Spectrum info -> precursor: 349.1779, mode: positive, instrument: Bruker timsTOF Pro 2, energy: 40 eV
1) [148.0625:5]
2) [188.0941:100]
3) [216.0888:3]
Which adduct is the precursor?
[M+H]+
Formula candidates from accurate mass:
C19H20N6O (+2.2 ppm), C13H27F3N2O3S (+3.4 ppm), C18H30ClFOS (+4.7 ppm); 54 CHNOPSFCl formulas within 10 ppm
Candidate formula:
C19H20N6O
Assign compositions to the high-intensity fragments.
216.0888 C10H10N5O+; 188.0941 C9H10N5+; 148.0625 C6H6N5+
Deduced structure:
C1CCN(C(=O)CNc2ncnc3c2ncn3C2CC2)c2ccccc21
